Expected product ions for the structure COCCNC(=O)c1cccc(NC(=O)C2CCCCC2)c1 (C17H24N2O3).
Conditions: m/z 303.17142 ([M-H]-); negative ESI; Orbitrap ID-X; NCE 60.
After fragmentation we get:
high | 92.04995 [C6H6N-], 126.09178 [C7H12NO-], 161.07122 [C9H9N2O-], 193.09732 [C10H13N2O2-], 202.12276 [C13H16NO-]
mid | 41.99801 [CNO-], 271.14425 [C16H19N2O2-], 303.17035 [C17H23N2O3-]
